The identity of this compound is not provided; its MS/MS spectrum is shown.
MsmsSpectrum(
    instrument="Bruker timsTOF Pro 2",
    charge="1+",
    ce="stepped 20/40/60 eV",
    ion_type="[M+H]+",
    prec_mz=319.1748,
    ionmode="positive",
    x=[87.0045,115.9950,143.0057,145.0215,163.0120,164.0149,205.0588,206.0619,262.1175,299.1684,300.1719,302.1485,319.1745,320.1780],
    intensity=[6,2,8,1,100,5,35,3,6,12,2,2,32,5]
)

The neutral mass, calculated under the [M+H]+ assumption, is 319.1748 - 1.0073 = 318.1675 Da.
Within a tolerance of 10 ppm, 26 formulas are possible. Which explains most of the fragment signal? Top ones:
C16H25ClF2N2 +0.3 ppm, 73%
C14H21F3N4O +2.4 ppm, 92%
C12H26N6S2 +4.7 ppm, 76%
C17H20F2N4 +6.0 ppm, 87%
With C14H21F3N4O, the peak at m/z 143.0057 becomes C5HF2N2O+; with C17H20F2N4 it stays unassigned.
Formula C14H21F3N4O matches the most product ion signal (+2.4 ppm, 5 rings plus double bonds).
Top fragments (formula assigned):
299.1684 C14H21F2N4O+, loss of hydrogen fluoride (FH)
262.1175 C11H15F3N3O+, loss of C3H7N
205.0588 C8H8F3N2O+, loss of C6H14N2
163.0120 C5H2F3N2O+, loss of C9H20N2
143.0057 C5HF2N2O+, loss of C9H21FN2
Which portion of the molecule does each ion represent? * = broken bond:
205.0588 *C(=O)c1cnn(C(C)C)c1C(F)(F)F
163.0120 *C(=O)c1cnn(*)c1C(F)(F)F
Annotation: CC1CN(C(=O)c2cnn(C(C)C)c2C(F)(F)F)CC(C)N1, C14H21F3N4O
